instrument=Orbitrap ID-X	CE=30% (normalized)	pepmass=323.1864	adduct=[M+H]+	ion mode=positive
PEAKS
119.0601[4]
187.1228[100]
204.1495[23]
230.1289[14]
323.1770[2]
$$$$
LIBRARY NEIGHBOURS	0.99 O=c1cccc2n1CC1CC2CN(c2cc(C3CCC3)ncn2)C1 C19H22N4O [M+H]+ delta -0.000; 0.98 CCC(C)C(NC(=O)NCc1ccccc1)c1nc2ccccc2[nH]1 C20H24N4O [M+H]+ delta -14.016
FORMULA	C19H22N4O
FRAGMENTS	230.1289 C13H16N3O+, 204.1495 C12H18N3+, 187.1228 C12H15N2+, 119.0601 C7H7N2+
SMILES	c1ccccc1NC(=O)NC(c1nc2ccccc2[nH]1)C(C)CC
